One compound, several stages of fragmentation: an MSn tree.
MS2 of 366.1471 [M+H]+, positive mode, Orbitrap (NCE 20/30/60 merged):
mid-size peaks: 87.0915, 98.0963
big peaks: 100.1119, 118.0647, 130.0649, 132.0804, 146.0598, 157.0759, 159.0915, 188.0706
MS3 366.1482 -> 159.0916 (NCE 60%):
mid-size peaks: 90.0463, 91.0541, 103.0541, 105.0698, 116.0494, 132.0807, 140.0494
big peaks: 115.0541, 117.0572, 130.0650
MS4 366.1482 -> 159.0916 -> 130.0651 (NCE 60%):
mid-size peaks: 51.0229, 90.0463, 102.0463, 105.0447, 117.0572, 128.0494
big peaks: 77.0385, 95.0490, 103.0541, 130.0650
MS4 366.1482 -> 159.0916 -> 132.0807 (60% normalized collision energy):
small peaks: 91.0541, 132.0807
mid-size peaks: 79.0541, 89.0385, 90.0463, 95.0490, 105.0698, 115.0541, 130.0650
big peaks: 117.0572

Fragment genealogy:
C17H24N3O4S+ -(C7H13NO4S)-> C10H11N2+ -(CH3N)-> C9H8N+
C17H24N3O4S+ -(C7H13NO4S)-> C10H11N2+ -(CHN)-> C9H10N+
Question: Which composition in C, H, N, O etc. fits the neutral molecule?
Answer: C17H23N3O4S
Question: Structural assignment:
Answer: CC1CCN(S(=O)(=O)NC(Cc2c[nH]c3ccccc23)C(=O)O)CC1
